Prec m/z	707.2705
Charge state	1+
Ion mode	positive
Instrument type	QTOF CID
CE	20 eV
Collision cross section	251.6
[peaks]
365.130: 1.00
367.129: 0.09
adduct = [2M+Na]+
neutral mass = 342.1402
formula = C19H22N2O2S
